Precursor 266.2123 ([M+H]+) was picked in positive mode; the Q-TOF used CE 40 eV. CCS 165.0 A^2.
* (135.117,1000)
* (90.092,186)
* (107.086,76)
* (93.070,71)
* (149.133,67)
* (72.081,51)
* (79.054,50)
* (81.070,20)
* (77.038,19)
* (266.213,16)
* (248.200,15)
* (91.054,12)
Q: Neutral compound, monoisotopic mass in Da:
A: 265.2042
Q: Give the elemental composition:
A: C16H27NO2
Q: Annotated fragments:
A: 135.117 C10H15+, 107.086 C8H11+, 90.092 C4H12NO+
Q: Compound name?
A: 2-(adamantan-1-yl)-N-ethyl-N-(2-hydroxyethyl)acetamide
Q: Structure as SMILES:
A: CCN(CCO)C(=O)CC12CC3CC(CC(C3)C1)C2
